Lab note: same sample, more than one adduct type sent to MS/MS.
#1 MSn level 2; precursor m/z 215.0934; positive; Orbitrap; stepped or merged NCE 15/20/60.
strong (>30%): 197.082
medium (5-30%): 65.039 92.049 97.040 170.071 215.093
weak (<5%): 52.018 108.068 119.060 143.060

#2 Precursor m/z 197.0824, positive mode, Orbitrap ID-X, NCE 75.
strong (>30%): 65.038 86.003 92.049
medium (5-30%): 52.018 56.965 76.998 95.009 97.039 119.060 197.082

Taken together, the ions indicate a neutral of 214.0861 from 215.0934 as [M+H]+; 214.0857 from 197.0824 as [M+H-H2O]+.
{"formula": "C11H10N4O", "fragments": "from the [M+H-H2O]+ precursor, 119.060 C7H7N2+, 92.049 C6H6N+", "smiles": "Nc1ccccc1NC(=O)c1cnccn1", "name": "BG45"}
